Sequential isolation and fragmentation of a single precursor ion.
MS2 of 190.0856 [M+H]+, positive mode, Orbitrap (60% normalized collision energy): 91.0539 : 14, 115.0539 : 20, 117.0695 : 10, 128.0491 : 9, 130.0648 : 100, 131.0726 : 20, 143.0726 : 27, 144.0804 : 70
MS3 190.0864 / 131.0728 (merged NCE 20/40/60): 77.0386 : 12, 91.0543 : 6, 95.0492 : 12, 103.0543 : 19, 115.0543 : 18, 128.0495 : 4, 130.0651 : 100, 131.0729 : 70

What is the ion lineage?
C11H12NO2+, minus C2H3O2 gives C9H9N+
- Which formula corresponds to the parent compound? C11H11NO2
- Molecular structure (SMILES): c12ccccc1cc(C)n2CC(=O)O
